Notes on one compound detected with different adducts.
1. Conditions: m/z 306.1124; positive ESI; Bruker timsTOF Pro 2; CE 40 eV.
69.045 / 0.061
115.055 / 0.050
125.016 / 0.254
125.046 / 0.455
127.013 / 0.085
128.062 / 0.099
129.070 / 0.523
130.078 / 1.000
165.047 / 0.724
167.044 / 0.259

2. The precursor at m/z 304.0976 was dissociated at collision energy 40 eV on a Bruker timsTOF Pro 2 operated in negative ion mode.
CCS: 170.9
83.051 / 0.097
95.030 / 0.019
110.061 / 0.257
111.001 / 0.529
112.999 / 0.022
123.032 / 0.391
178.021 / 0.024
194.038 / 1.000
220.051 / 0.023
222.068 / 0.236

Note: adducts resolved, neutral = 305.1051 from 306.1124 as [M+H]+, 305.1049 from 304.0976 as [M-H]-.
1. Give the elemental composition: C14H16ClN5O
2. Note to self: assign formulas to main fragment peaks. from the [M-H]- precursor, 194.038 C10H9ClNO-, 123.032 C4H3N4O-, 111.001 C6H4Cl-, 110.061 C6H8NO-, 83.051 C5H7O-
3. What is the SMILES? O=C(CCc1nn[nH]n1)N1CCCC1c1ccc(Cl)cc1
